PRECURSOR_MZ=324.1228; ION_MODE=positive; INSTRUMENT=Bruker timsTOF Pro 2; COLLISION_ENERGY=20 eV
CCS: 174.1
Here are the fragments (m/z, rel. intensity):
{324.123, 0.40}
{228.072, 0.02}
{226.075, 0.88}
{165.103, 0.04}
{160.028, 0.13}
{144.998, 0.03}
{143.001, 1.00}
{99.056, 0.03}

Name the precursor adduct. [M+H]+. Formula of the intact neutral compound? C14H18ClN5O2. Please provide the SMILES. Cn1cc(OC2CCCC2NC(=O)c2nn(C)cc2Cl)cn1. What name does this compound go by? 4-chloro-1-methyl-N-[(1S,2R)-2-[(1-methyl-1H-pyrazol-4-yl)oxy]cyclopentyl]-1H-pyrazole-3-carboxamide.
